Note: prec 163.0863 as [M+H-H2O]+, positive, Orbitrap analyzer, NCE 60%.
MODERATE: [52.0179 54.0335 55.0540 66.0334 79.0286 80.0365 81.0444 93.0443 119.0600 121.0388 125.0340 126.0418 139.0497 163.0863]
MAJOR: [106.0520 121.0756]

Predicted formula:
C9H12N2O2
In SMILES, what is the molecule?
CC1CCCc2ncc(C(=O)O)n21
